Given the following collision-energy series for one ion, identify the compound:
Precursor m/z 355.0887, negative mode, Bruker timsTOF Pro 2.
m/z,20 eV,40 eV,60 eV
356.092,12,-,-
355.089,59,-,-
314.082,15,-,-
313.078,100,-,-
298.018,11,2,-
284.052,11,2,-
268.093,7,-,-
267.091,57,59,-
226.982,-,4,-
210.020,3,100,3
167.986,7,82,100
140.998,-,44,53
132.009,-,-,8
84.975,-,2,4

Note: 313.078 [C14H18ClN2O2S-] is the top peak at low CE, replaced by 167.986 [C7H3ClNO2-] once the energy is high.
State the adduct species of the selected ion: [M-H]-. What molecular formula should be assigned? C16H21ClN2O3S. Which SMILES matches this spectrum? C1SCC(C(=O)Nc2ccc(OCC(C)C)c(Cl)c2)N1C(C)=O. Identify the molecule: 3-acetyl-N-[3-chloro-4-(2-methylpropoxy)phenyl]-1,3-thiazolidine-4-carboxamide.
